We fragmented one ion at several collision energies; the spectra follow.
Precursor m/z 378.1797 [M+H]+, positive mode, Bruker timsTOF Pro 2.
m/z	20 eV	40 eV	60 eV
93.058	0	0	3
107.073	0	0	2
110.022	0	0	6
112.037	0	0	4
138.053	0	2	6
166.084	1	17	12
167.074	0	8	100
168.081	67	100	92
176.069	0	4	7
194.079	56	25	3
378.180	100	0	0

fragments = 194.079 C8H11F3NO+; 168.081 C12H10N+; 166.084 C7H11F3N+
formula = C20H22F3N3O
smiles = O=C(NC(c1ccccc1)c1ccccn1)C1CCN(CC(F)(F)F)CC1
name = N-[phenyl(pyridin-2-yl)methyl]-1-(2,2,2-trifluoroethyl)piperidine-4-carboxamide
